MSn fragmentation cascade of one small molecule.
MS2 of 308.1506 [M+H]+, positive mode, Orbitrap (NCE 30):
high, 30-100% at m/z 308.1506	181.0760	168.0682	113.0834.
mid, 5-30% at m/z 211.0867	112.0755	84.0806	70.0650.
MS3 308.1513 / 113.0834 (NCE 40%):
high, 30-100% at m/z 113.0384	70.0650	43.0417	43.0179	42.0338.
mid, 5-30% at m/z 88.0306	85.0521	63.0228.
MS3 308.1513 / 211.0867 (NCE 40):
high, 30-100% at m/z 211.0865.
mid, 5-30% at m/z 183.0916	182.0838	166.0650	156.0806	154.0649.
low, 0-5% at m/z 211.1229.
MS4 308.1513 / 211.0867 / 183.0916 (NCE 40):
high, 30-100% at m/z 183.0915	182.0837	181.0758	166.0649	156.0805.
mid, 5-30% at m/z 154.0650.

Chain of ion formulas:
C17H18N5O+, minus C11H7N4 gives C6H11NO+
What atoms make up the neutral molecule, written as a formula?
C17H17N5O
Proposed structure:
c1cccc2cc(-c3cn(CC(=O)N4CCCC4)nn3)cnc12
